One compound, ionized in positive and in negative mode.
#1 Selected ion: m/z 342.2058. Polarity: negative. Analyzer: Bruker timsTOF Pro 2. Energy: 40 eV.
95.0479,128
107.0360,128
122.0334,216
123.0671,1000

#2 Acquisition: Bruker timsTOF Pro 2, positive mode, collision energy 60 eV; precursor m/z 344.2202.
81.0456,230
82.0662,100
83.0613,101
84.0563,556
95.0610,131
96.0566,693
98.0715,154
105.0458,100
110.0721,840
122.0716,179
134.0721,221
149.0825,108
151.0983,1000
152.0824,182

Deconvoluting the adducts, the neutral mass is 343.2131 from 342.2058 as [M-H]-; 343.2129 from 344.2202 as [M+H]+.
Formula	C17H25N7O
Fragments	from the [M-H]- precursor, 123.0671 C5H7N4-; 107.0360 C4H3N4-
Smiles	Cc1c(NC(=O)C2Cn3c(C)nnc3CN2C)cnn1C1CCCC1
